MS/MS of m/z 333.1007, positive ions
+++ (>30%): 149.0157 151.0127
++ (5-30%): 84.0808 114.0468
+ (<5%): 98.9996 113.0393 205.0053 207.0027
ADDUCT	[M+H]+
FORMULA	C17H17ClN2O3
FRAGMENTS	205.0053 C11H6ClO2+, 149.0157 C9H6Cl+, 114.0468 C9H6+, 84.0808 C5H10N+
SMILES	O=C(NC1CCCCNC1=O)c1ccc(-c2ccccc2Cl)o1
INSTRUMENT	Bruker timsTOF Pro 2
COLLISION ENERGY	60 eV
CCS	177.6
